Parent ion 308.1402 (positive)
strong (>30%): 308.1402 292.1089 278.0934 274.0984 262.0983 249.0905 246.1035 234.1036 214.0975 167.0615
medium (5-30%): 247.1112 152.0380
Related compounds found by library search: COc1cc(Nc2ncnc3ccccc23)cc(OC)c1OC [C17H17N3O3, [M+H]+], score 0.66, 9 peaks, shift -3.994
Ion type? [M+H]+
From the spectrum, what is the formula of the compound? C15H18FN3O3
What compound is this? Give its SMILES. CCc1ncnc(Nc2cc(OC)c(OC)c(OC)c2)c1F
Instrument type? Orbitrap ID-X, MSn scans merged into one pseudo-MS2
Collision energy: stepped or merged NCE 20/40/45/60
